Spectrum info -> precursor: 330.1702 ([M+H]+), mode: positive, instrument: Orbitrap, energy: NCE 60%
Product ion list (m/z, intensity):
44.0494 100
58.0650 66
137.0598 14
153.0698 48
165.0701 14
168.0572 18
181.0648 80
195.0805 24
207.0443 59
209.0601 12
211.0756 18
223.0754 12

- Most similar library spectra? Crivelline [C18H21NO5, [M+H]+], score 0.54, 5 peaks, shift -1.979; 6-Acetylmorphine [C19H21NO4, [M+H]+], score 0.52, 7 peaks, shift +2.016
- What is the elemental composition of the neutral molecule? C19H23NO4
- Class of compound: Alkaloids and derivatives > Morphinans
- State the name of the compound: Sinomenine
- Please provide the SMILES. C12Cc3ccc(OC)c(O)c3C3(CCN1C)CC(=O)C(OC)=CC23
